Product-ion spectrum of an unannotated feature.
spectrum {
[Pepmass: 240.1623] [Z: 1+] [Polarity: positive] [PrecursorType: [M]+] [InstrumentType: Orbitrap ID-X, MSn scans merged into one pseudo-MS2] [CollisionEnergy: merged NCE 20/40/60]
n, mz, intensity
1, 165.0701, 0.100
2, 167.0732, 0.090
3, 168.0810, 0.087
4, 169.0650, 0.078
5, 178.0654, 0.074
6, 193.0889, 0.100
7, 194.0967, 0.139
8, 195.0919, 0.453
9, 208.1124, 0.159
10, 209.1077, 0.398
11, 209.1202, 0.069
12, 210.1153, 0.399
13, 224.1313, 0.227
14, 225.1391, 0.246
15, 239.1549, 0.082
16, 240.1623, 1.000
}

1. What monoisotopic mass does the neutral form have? 240.1626
2. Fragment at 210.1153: C14H14N2+
3. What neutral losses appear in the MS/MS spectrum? CH3 (a methyl radical) to 225.1391
4. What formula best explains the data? C16H20N2
5. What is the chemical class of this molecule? Biphenyls and derivatives
6. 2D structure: Cc1cc(-c2cc(C)c(N)c(C)c2)cc(C)c1N
7. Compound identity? 3,3',5,5'-Tetramethylbenzidine
